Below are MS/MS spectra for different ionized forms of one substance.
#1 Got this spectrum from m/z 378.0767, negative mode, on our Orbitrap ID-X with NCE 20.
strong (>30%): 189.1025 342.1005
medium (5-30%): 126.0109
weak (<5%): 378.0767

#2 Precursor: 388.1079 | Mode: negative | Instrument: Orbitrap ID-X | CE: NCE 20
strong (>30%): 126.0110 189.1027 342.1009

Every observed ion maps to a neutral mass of 343.1073 from 378.0767 as [M+Cl]-, 343.1097 from 388.1079 as [M+HCOO]-.
formula: C18H18ClN3O2
fragments: from the [M+Cl]- precursor, 342.1005 C18H17ClN3O2-; 189.1025 C11H13N2O-; 126.0109 C6H5ClN-
smiles: O=C(Nc1ccc(C(=O)N2CCCC2)cc1)Nc1cccc(Cl)c1
